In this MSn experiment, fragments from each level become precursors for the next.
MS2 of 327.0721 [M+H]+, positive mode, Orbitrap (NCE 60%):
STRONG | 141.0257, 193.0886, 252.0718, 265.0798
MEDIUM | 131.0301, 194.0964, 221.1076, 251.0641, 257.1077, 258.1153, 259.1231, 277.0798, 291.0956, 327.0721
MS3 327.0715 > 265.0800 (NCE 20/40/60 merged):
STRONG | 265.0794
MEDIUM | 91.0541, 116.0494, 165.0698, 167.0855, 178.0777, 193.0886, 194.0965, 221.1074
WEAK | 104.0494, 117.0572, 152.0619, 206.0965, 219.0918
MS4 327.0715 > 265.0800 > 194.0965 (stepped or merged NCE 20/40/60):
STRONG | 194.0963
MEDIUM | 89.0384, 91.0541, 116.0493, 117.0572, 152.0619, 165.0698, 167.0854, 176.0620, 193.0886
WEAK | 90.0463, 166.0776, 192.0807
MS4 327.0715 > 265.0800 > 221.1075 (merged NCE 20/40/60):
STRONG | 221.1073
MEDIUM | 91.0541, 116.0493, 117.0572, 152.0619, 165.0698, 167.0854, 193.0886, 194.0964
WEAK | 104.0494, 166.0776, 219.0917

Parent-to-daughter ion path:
C18H16ClN2S+ -(C2H3Cl)-> C16H13N2S+ -(CS)-> C15H13N2+
formula	C18H15ClN2S
smiles	ClC1CSc2nc(-c3ccccc3)c(-c3ccccc3)n2C1
